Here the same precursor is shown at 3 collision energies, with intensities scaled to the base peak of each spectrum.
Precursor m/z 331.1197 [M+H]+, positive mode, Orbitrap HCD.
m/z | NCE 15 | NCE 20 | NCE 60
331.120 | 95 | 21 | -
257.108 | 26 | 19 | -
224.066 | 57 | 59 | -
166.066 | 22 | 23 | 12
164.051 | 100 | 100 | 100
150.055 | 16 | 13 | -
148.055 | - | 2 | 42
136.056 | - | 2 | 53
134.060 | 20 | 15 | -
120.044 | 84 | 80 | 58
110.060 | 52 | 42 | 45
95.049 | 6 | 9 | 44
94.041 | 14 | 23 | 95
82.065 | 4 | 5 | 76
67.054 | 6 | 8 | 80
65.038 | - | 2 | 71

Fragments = 136.056 C8H7FN+; 134.060 C8H8NO+; 120.044 C7H6NO+; 95.049 C6H7O+; 67.054 C5H7+; 65.038 C5H5+
Formula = C16H15FN4O3
Smiles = Cc1c(F)cccc1NC(=O)c1cn(CC(O)c2ccco2)nn1
